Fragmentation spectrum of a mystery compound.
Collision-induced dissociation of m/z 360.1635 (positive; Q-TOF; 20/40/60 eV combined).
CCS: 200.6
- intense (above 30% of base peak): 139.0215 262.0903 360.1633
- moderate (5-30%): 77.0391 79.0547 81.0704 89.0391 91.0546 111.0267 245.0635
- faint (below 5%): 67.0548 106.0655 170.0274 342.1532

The [M+H]+ assignment implies a neutral mass of 360.1635 - 1.0073 = 359.1562 Da.
Of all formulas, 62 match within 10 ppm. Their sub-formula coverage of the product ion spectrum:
C20H25NO3S +2.0 ppm, 100%
C15H26ClN5OS +4.4 ppm, 100%
C14H26N5O2PS +4.8 ppm, 94%
Tied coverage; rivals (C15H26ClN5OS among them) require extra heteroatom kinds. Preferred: C20H25NO3S, +2.0 ppm, RDBE 9.
So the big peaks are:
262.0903 C14H16NO2S+, loss of C6H10O
245.0635 C14H13O2S+, loss of C6H13NO
139.0215 C7H7OS+, loss of C13H19NO2
111.0267 C6H7S+, loss of C14H19NO3
91.0546 C7H7+, loss of C13H19NO3S; benzyl/tropylium
89.0391 C7H5+, loss of C13H21NO3S
81.0704 C6H9+, loss of C14H17NO3S
Give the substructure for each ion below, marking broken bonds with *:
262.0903 *NCc1ccc(S(=O)(=O)c2ccc(C)cc2)cc1
245.0635 *Cc1ccc(S(=O)(=O)c2ccc(C)cc2)cc1
91.0546 *c1ccc(C)cc1
89.0391 *c1ccc(C)cc1
Here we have 2,2-dimethyl-3-({[4-(4-methylbenzenesulfonyl)phenyl]methyl}amino)cyclobutan-1-ol, C20H25NO3S, whose SMILES is Cc1ccc(S(=O)(=O)c2ccc(CNC3CC(O)C3(C)C)cc2)cc1.
